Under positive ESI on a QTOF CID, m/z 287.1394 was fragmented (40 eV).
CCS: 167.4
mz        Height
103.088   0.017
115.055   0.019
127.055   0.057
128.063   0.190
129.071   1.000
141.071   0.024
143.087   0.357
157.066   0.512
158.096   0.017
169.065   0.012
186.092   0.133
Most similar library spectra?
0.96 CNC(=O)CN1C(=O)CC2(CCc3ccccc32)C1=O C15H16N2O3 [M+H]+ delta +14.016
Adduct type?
[M+H]+
Neutral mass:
286.1317
Identify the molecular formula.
C16H18N2O3
Annotated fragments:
186.092 C12H12NO+; 157.066 C11H9O+; 143.087 C11H11+; 129.071 C10H9+; 128.063 C10H8+
Structure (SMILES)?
CCNC(=O)CN1C(=O)CC2(CCc3ccccc32)C1=O
